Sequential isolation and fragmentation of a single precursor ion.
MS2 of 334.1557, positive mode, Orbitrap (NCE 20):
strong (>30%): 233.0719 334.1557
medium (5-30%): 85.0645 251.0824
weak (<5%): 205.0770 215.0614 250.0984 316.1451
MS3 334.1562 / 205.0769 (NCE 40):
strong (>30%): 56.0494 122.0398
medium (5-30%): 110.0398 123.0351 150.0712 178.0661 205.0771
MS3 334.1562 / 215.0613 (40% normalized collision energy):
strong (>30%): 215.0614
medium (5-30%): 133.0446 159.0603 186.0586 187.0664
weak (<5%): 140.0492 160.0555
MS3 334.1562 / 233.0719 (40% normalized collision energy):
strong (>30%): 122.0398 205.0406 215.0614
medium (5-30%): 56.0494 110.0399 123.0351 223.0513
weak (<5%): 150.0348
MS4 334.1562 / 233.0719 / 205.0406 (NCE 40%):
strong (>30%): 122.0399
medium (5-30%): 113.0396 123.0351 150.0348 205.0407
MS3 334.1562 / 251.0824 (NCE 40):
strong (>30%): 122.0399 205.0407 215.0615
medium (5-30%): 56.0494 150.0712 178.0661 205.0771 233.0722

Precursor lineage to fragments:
C17H21FN3O3+, minus C6H11NO2 gives C11H10FN2O+
C17H21FN3O3+, minus C5H13NO2 gives C12H8FN2O+
C17H21FN3O3+, minus C5H11NO gives C12H10FN2O2+, minus C2H4 gives C10H6FN2O2+
1. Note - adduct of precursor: [M+H]+
2. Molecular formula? C17H20FN3O3
3. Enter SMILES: c1cc(F)ccc1-n1cc(OCC)c(C(=O)NCC2CCCO2)n1
